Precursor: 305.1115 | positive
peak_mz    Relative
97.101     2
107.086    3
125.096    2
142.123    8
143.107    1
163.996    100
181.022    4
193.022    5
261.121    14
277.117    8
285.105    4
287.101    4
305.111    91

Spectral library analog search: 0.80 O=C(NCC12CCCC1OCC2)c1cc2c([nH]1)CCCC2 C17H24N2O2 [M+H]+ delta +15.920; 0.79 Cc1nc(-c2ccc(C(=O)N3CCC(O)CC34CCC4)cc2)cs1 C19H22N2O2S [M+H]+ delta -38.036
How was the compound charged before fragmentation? [M+H-H2O]+
Composition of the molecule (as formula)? C13H17F3N2O4
What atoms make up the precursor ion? C13H16F3N2O3+
Notes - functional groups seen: carboxylic acid, amide, trifluoromethyl
Structure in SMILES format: CC(C)CC(CNC(=O)c1ncoc1C(F)(F)F)CC(=O)O
Instrument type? Bruker timsTOF Pro 2
Collision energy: 20 eV
CCS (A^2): 163.2
